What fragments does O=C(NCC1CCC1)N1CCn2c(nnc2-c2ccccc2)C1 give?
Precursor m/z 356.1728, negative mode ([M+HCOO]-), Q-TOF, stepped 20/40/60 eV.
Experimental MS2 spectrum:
199.0988 999 C11H11N4-
310.1663 467 C17H20N5O-
157.0643 430
CCS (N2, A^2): 188.8
